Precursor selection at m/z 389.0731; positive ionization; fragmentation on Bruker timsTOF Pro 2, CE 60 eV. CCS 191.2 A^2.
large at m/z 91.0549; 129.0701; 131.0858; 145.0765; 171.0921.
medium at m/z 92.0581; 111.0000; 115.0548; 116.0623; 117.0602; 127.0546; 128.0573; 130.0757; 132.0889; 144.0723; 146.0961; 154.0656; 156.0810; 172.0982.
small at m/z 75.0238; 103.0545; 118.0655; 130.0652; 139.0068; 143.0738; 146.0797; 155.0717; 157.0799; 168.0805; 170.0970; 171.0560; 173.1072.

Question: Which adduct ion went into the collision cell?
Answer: [M+H]+
Question: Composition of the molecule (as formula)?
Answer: C19H17ClN2O3S
Question: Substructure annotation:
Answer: sulfone, benzene ring, aryl chloride
Question: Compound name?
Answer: 5-[(4-chlorobenzenesulfonyl)methyl]-3-(1,2,3,4-tetrahydronaphthalen-1-yl)-1,2,4-oxadiazole
Question: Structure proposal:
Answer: c1cc(Cl)ccc1S(=O)(=O)Cc1nc(C2CCCc3ccccc32)no1
